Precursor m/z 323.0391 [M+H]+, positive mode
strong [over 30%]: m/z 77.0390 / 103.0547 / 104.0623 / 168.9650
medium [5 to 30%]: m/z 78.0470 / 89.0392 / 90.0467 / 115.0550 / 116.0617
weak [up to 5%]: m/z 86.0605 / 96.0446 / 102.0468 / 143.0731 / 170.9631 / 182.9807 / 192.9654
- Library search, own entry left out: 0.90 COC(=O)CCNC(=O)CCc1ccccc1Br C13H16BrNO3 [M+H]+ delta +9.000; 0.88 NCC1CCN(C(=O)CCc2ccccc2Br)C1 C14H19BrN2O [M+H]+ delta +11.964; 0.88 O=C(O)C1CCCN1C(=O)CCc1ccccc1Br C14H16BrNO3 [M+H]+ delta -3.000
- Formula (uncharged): C14H15BrN2O2
- Ion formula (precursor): C14H16BrN2O2+
- Ring/double-bond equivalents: 8
- Structural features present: amide, benzene ring, aryl bromide
- Compound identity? 3-(2-bromophenyl)-N-(5-ethyl-1,2-oxazol-4-yl)propanamide
- SMILES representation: CCc1oncc1NC(=O)CCc1ccccc1Br
- Instrument: Bruker timsTOF Pro 2
- CE: 60 eV
- CCS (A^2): 236.8
